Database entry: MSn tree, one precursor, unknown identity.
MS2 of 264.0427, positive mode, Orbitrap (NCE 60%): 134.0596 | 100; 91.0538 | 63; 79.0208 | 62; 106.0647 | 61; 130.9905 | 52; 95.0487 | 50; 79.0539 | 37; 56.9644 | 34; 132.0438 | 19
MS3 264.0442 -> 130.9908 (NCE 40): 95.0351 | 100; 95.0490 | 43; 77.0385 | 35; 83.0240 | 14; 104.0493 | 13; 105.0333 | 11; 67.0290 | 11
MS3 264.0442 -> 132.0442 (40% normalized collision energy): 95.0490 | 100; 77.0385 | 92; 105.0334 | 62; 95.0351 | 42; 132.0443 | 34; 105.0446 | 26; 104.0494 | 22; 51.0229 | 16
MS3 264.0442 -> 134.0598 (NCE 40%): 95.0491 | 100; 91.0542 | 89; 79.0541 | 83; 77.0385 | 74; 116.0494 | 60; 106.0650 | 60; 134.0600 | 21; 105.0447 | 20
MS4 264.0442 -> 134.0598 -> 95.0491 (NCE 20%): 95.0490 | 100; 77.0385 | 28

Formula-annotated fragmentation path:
C11H10N3O3S+ -(C8H7NO)-> C3H3N2O2S+
C11H10N3O3S+ -(C3H4N2O2S)-> C8H6NO+
C11H10N3O3S+ -(C3H2N2O2S)-> C8H8NO+ -(C2HN)-> C6H7O+
Q: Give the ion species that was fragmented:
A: [M+H-H2O]+
Q: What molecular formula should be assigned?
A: C11H11N3O4S
Q: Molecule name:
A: 2-(N-methyl-1H-pyrazole-4-sulfonamido)benzoic acid
Q: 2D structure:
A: CN(c1ccccc1C(=O)O)S(=O)(=O)c1cn[nH]c1
